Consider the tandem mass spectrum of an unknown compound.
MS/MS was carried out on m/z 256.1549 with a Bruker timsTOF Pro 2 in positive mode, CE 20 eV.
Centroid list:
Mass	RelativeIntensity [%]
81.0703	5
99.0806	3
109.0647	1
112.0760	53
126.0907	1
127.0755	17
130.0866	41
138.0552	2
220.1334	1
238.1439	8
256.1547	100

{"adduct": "[M+H]+", "formula": "C13H21NO4", "name": "(1S,3R)-3-(2-methyloxane-4-amido)cyclopentane-1-carboxylic acid", "smiles": "CC1CC(C(=O)NC2CCC(C(=O)O)C2)CCO1"}
